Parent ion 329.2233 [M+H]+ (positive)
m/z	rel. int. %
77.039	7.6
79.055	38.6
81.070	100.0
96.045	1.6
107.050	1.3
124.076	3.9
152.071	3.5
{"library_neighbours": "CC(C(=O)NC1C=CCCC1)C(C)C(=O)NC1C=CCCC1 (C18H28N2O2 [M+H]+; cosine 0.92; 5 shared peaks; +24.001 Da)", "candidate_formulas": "C17H29FN2O3 (-0.6 ppm), C18H33O3P (-2.2 ppm), C20H28N2O2 (+2.9 ppm), C10H26F2N8O2 (+4.1 ppm), C25H28 (-9.4 ppm); 19 CHNOPSFCl formulas within 10 ppm", "formula": "C20H28N2O2", "precursor_ion": "C20H29N2O2+", "smiles": "C1(NC(=O)C2CC=CCC2C(=O)NC2C=CCCC2)C=CCCC1", "instrument": "Bruker timsTOF Pro 2", "collision_energy": "60 eV", "ccs": "187.5"}
